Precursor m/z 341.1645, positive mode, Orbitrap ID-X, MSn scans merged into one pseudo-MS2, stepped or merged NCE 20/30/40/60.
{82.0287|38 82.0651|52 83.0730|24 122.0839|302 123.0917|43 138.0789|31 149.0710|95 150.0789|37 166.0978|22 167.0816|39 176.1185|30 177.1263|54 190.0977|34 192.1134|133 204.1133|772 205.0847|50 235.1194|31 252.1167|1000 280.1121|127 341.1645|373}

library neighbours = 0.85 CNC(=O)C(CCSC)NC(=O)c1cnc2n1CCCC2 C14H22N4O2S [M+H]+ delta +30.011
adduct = [M+H]+
neutral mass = 340.1569
candidate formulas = C15H30ClO4P (+0.6 ppm), C15H24N4O3S (+0.9 ppm), C13H26F2N4S2 (+1.6 ppm), C10H19F3N8O2 (-3.2 ppm), C10H25ClN8OS (+3.4 ppm); 24 CHNOPSFCl formulas within 5 ppm
formula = C15H24N4O3S
smiles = CON(C)C(=O)C(CCSC)NC(=O)c1cnc2n1CCCC2
